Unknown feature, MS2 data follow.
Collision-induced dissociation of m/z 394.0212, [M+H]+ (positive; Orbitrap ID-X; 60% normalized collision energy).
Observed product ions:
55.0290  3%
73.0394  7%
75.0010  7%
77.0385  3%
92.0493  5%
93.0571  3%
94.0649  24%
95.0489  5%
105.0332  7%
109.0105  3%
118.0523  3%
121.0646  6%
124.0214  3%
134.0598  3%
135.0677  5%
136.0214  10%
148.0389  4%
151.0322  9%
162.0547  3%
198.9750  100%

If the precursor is [M+H]+, then M = 394.0212 - 1.0073 = 393.0139 Da.
The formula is C16H16BrN3O2S (-1.9 ppm, RDBE 10).
Breaking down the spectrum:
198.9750 C8H8BrO+, loss of C8H9N3OS
151.0322 C7H7N2S+, loss of C9H10BrNO2
136.0214 C7H6NS+, loss of C9H11BrN2O2
135.0677 C8H9NO+, loss of C8H8BrN2OS
121.0646 C8H9O+, loss of C8H8BrN3OS; methoxybenzyl
105.0332 C7H5O+, loss of C9H12BrN3OS
94.0649 C6H8N+, loss of C10H9BrN2O2S
75.0010 CH3N2S+, loss of C15H14BrNO2
73.0394 C2H5N2O+, loss of C14H12BrNOS
The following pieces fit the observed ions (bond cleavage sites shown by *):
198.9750 *Cc1ccc(OC)c(Br)c1
151.0322 *NC(=S)Nc1ccccc1
136.0214 *C(=S)Nc1ccccc1
121.0646 *Cc1ccc(OC)c(*)c1
The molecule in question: 1-[[2-(3-bromo-4-methoxyphenyl)acetyl]amino]-3-phenylthiourea (C16H16BrN3O2S), SMILES COc1ccc(CC(=O)NNC(=S)Nc2ccccc2)cc1Br.
